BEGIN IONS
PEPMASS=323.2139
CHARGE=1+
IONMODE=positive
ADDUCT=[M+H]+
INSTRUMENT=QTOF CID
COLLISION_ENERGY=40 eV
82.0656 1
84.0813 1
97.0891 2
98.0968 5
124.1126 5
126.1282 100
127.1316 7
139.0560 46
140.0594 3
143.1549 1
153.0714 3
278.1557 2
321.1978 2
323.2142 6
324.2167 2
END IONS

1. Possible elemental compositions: C20H31ClO (+0.9 ppm), C18H27FN2O2 (+3.0 ppm), C17H35ClOS (-9.6 ppm); 18 CHNOPSFCl formulas within 10 ppm
2. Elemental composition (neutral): C18H27FN2O2
3. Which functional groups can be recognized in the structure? amide, methoxy, tertiary amine, benzene ring, piperidine, aryl fluoride
4. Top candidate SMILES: CCN1CCC(CNC(=O)CCc2ccc(OC)c(F)c2)CC1
